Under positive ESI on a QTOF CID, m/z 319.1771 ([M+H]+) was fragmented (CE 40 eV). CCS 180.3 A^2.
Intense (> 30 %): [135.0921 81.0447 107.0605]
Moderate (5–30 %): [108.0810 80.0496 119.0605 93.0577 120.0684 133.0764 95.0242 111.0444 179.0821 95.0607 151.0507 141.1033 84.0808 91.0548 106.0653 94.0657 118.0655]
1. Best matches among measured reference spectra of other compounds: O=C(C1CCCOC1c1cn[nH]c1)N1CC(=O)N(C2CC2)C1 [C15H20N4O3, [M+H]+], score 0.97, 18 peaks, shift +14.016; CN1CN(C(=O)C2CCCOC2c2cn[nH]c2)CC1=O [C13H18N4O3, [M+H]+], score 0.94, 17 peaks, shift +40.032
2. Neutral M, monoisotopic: 318.1692
3. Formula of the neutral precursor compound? C16H22N4O3
4. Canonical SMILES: O=C1CN(C(=O)C2CCCOC2c2cn[nH]c2)CN1CC1CC1
5. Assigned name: 3-(cyclopropylmethyl)-1-[(2R,3R)-2-(1H-pyrazol-4-yl)oxane-3-carbonyl]imidazolidin-4-one
